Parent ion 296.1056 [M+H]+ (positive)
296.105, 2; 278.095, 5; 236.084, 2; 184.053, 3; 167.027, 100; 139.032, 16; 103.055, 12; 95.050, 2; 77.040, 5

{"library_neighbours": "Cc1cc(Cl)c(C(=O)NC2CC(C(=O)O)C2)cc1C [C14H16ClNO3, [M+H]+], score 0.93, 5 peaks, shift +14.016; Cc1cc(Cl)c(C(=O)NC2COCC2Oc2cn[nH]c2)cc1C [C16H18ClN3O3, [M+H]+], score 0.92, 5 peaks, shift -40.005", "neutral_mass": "295.0975", "formula": "C15H18ClNO3", "fragments": "278.095 C15H17ClNO2+; 167.027 C9H8ClO+; 139.032 C8H8Cl+; 103.055 C8H7+; 77.040 C6H5+", "neutral_losses": "H2O (water) to 278.095", "smiles": "Cc1ccc(C(=O)NC2(CC(=O)O)CCC2)c(Cl)c1C", "instrument": "Bruker timsTOF Pro 2", "collision_energy": "20/40/60 eV combined", "ccs": "165.7"}
